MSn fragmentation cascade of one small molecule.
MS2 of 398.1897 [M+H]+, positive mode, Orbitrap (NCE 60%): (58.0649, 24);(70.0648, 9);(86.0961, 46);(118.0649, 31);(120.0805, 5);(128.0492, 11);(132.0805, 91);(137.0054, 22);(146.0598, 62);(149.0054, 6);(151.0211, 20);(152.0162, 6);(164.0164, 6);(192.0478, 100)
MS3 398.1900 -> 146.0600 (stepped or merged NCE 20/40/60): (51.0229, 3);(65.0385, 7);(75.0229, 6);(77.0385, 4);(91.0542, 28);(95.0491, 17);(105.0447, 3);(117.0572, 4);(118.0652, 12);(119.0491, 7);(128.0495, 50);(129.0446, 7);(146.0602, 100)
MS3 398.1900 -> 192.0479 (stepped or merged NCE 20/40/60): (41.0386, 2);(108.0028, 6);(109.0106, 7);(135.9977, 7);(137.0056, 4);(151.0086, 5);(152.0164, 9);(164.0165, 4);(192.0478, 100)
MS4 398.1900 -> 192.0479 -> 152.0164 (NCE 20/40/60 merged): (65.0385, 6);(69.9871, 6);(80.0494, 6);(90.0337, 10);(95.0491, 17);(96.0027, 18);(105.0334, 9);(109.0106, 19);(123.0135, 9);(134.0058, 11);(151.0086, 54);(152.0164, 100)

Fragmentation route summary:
C22H28N3O2S+ -(C13H20N2OS)-> C9H8NO+
C22H28N3O2S+ -(C12H18N2O)-> C10H10NOS+ -(C3H4)-> C7H6NOS+
1. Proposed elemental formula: C22H27N3O2S
2. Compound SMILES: CCNC(C)CNC(=O)c1ccccc1SCC(=O)N1CCc2ccccc21
